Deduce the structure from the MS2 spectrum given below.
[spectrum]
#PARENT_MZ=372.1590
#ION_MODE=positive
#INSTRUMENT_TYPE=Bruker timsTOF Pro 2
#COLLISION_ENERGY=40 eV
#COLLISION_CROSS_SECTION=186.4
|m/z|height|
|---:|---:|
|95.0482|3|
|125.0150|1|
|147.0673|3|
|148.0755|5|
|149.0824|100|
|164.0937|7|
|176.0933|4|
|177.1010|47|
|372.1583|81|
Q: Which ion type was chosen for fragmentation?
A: [M+H]+
Q: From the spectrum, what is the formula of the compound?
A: C19H22ClN5O
Q: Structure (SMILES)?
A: C1COCCC1(CNc1ccc2nnc(CC)n2n1)c1cccc(Cl)c1
